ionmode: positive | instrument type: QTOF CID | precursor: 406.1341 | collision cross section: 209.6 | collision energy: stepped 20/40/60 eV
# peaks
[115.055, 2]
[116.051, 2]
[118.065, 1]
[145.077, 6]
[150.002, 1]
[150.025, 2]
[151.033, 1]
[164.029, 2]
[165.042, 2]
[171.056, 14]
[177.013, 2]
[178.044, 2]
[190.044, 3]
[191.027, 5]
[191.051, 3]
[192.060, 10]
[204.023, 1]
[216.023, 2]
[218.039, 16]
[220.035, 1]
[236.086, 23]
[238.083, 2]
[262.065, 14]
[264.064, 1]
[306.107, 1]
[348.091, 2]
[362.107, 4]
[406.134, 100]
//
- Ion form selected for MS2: [M+H]+
- Determine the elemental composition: C21H19N5O2S
- Give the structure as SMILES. O=C(Nc1ccc2nc(N3CCOCC3)sc2c1)c1cc(-c2ccccc2)[nH]n1
